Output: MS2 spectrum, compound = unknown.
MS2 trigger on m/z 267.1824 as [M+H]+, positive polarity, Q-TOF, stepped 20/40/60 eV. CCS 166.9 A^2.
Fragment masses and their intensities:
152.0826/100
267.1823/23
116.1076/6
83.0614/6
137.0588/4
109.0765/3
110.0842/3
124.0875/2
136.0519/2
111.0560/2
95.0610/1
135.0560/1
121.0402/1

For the [M+H]+ case the neutral comes to 267.1824 - 1.0073 = 266.1751 Da.
Entry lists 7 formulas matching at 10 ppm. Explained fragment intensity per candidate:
C10H23FN4O3 -1.1 ppm, 6%
C11H27N2O3P -3.0 ppm, 84%
C13H22N4O2 +3.2 ppm, 100%
C12H27ClN2O2 -3.7 ppm, 83%
C8H23ClN8 +6.4 ppm, 87%
Only C13H22N4O2 explains m/z 111.0560, assigning it to C5H7N2O+; C8H23ClN8 does not.
Formula C13H22N4O2 matches the most product ion signal (+3.2 ppm, 5 rings plus double bonds).
Fragments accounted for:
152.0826 C7H10N3O+, loss of C6H13NO
116.1076 C6H14NO+, loss of C7H9N3O
109.0765 C6H9N2+, loss of C7H14N2O2
83.0614 C4H7N2+, loss of C9H16N2O2
Correct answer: Cc1nn(C)c(C)c1NC(=O)N1CCCOC(C)C1 with formula C13H22N4O2
